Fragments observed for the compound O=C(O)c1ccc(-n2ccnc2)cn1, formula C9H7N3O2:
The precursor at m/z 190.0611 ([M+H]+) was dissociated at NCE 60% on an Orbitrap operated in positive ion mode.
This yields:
strong (>30%): 119.0600 110.0597 92.0492 78.0335 [C5H4N+] 65.0383 51.0227
medium (5-30%): 146.0710 [C8H8N3+] 135.0551 118.0522 105.0444 96.0440 [C5H6NO+] 79.0414 [C5H5N+] 69.0444 [C3H5N2+] 42.0337
weak (<5%): 117.0444 116.0490 106.0522 89.0382 50.0149
